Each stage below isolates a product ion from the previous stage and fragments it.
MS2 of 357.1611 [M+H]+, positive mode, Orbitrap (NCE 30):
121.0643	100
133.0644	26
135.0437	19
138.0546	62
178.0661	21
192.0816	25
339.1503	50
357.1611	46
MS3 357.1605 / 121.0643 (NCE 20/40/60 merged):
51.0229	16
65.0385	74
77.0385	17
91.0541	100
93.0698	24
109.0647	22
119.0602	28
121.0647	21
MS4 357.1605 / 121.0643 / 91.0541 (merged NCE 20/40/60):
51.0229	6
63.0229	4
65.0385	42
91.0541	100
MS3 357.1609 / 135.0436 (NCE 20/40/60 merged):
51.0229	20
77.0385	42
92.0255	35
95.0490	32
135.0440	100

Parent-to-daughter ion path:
C20H22FN2O3+, minus C12H13FN2O2 gives C8H9O+, minus CH2O gives C7H7+
C20H22FN2O3+, minus C12H15FN2O gives C8H7O2+
Question: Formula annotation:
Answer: C20H21FN2O3
Question: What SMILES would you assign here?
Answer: Cc1ccc(OCC(=O)NCC2CC(=O)N(c3ccc(F)cc3)C2)cc1
